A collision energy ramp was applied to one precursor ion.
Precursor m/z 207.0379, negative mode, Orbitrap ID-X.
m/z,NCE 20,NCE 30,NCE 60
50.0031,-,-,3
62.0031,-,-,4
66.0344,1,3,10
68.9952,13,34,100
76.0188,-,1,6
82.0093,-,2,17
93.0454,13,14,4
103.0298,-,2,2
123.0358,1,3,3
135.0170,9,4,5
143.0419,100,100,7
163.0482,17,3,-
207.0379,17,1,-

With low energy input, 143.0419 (C6H5F2N2-) is the prominent product ion; with high energy input, 68.9952 (CF3-) is.
{"adduct": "[M-H]-", "fragments": "163.0482 C6H6F3N2-, 143.0419 C6H5F2N2-, 93.0454 C5H5N2-, 68.9952 CF3-", "formula": "C7H7F3N2O2", "smiles": "CC(C(=O)O)n1ccc(C(F)(F)F)n1"}
